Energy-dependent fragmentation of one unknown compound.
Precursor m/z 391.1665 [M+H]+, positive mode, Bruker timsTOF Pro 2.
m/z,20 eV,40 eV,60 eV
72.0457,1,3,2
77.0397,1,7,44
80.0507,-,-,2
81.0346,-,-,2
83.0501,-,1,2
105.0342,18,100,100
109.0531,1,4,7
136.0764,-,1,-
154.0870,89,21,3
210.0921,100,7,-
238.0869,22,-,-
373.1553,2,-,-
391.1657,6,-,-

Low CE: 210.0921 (C14H12NO+) most intense. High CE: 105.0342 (C7H5O+) most intense.
Q: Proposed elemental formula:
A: C23H22N2O4
Q: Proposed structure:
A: O=C(NC(C(=O)N1CCOC(c2ccco2)C1)c1ccccc1)c1ccccc1
